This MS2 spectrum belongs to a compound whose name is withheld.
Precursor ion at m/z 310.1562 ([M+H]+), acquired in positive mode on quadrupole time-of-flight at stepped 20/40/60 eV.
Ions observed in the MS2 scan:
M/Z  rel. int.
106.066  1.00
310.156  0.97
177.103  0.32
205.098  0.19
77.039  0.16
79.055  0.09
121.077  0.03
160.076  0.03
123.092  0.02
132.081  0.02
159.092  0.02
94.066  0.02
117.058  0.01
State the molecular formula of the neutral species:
C18H19N3O2
Putative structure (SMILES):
Cc1ccc(CNC(=O)C2CC(=O)N(c3ccccc3)C2)cn1
